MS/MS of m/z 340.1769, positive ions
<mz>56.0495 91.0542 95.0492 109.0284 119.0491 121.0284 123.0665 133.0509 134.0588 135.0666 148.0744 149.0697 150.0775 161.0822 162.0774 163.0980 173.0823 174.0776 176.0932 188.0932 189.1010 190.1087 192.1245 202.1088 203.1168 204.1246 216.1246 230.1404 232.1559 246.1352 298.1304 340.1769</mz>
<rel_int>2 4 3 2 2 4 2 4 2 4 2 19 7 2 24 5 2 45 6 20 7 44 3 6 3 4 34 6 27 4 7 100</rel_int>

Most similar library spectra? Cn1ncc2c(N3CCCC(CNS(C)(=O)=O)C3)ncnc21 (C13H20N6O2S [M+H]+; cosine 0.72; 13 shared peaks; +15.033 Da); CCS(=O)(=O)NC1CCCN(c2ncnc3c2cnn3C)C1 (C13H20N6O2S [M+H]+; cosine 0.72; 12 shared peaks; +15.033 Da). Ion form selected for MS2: [M+H]+. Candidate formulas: C18H21N5O2 (+0.3 ppm), C15H30FNO2S2 (-1.7 ppm), C10H25N7O4S (+2.2 ppm), C13H21F4N5O (+4.1 ppm); 17 CHNOPSFCl formulas within 5 ppm. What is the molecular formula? C18H21N5O2. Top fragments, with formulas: 216.1246 C11H14N5+, 190.1087 C9H12N5+, 174.0776 C8H8N5+. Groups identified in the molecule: benzene ring; imidazole; pyrimidine. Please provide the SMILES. CCCN(CC1COc2ccccc2O1)c1ncnc2c1ncn2C. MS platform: Orbitrap ID-X. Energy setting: NCE 20/45/60 merged.
